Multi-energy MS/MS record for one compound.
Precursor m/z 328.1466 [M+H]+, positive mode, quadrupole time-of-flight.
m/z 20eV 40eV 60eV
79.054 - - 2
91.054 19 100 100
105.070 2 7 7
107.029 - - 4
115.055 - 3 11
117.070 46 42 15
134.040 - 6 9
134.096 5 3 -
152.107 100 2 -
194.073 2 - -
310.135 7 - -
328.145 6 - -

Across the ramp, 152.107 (C9H14NO+) is the base peak at the low end and 91.054 (C7H7+) at the high end.
Q: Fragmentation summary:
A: 152.107 C9H14NO+, 117.070 C9H9+, 115.055 C9H7+, 91.054 C7H7+
Q: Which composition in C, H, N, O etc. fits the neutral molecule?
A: C18H18FN3O2
Q: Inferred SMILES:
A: C(CO)(Cc1ccccc1)NC(=O)NCc1cc(C#N)ccc1F
